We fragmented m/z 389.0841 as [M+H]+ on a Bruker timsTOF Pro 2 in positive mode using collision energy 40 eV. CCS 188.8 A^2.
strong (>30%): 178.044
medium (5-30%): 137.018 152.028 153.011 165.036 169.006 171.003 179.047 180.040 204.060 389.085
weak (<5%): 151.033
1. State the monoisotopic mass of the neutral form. 388.0761
2. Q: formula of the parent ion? C18H18ClN4O2S+
3. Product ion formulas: 204.060 C10H10N3S+, 178.044 C8H8N3S+, 169.006 C8H6ClO2+, 152.028 C6H6N3S+, 137.018 C6H5N2S+
4. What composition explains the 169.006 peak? C8H6ClO2+
5. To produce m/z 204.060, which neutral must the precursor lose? C8H8ClNO2
6. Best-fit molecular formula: C18H17ClN4O2S
7. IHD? 12
8. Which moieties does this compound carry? carboxylic acid; tertiary amine; aniline nitrogen; benzene ring; piperazine; thiophene; pyrimidine
9. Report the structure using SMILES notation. O=C(O)c1ccc(Cl)c(CN2CCN(c3ncnc4sccc34)CC2)c1
